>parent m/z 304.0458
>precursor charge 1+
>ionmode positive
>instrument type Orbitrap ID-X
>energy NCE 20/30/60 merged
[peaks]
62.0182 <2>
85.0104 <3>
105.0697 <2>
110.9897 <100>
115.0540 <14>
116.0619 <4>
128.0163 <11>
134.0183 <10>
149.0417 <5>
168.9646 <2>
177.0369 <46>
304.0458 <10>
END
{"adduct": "[M+H]+", "formula": "C15H13NO2S2", "smiles": "O=C(NCCc1ccc(-c2ccoc2)s1)c1ccsc1"}
